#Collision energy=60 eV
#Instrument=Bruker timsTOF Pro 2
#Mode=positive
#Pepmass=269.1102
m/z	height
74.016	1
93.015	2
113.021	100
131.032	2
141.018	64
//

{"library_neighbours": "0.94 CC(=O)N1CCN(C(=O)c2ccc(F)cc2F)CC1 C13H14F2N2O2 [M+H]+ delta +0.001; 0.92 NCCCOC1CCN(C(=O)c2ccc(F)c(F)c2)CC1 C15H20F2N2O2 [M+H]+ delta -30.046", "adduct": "[M+H]+", "neutral_mass": "268.1023", "formula": "C13H14F2N2O2", "precursor_ion": "C13H15F2N2O2+", "fragments": "113.021 C6H3F2+", "smiles": "CC1CN(C(=O)c2ccc(F)cc2F)CC1C(N)=O", "name": "(3S,4S)-1-(2,4-difluorobenzoyl)-4-methylpyrrolidine-3-carboxamide"}
